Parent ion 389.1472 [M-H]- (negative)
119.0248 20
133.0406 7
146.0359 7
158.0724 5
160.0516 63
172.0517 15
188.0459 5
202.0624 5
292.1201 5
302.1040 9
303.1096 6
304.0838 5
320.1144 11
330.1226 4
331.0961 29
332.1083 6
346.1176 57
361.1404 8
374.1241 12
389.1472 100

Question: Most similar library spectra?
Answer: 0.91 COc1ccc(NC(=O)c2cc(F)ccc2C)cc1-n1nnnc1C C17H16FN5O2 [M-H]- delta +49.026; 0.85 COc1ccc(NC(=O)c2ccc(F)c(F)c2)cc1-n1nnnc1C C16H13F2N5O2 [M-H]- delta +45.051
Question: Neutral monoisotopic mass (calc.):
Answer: 390.1553
Question: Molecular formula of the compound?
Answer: C19H18N8O2
Question: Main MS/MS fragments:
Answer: 374.1241 C18H14N8O2-, 320.1144 C17H14N5O2-, 304.0838 C16H10N5O2-, 302.1040 C17H12N5O-, 292.1201 C16H14N5O-, 172.0517 C9H6N3O-, 160.0516 C8H6N3O-, 158.0724 C9H8N3-
Question: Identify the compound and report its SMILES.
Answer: COc1ccc(NC(=O)c2ccc(-n3cncn3)cc2C)cc1-n1nnnc1C
Question: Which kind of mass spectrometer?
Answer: Bruker timsTOF Pro 2
Question: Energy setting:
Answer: 20/40/60 eV combined
Question: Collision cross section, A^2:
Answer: 202.3
